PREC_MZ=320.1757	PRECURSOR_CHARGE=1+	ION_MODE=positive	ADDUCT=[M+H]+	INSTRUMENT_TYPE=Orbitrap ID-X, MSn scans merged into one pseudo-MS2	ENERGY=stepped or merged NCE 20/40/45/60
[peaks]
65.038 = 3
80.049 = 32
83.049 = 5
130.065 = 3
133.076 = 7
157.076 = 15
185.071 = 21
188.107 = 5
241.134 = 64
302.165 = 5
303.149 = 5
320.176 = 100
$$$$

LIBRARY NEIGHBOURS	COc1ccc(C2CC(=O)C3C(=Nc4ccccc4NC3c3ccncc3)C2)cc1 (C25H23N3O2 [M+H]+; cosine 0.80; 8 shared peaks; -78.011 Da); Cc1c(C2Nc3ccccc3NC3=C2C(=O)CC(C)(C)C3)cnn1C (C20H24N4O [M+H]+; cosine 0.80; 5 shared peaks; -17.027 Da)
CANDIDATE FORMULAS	C20H21N3O (-0.1 ppm), C12H25N5O3S (+1.9 ppm), C9H24ClF2N7O (-4.6 ppm), C13H18FN9 (+4.7 ppm); 11 CHNOPSFCl formulas within 5 ppm
FORMULA	C20H21N3O
GROUPS	ketone, aniline nitrogen, benzene ring, pyridine
SMILES	CC1(C)CC(=O)C2=C(C1)Nc1ccccc1NC2c1ccccn1
